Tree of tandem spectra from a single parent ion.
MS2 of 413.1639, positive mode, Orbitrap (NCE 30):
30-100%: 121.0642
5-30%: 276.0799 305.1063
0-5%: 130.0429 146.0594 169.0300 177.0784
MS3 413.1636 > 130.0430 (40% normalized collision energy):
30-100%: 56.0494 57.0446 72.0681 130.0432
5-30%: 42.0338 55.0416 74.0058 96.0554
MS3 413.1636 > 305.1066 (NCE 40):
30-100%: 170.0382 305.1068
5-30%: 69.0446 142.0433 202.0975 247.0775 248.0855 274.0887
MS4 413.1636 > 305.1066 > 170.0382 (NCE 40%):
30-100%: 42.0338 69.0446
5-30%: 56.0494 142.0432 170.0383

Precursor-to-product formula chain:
C21H25N4O3S+ -(C17H17NO3)-> C4H8N3S+
C21H25N4O3S+ -(C7H8O)-> C14H17N4O2S+ -(C8H9NO)-> C6H8N3OS+
Precursor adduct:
[M+H]+
What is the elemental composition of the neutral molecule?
C21H24N4O3S
Resolved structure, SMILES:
COc1ccc(CNC(=O)CSc2nnc(COc3ccccc3C)n2C)cc1
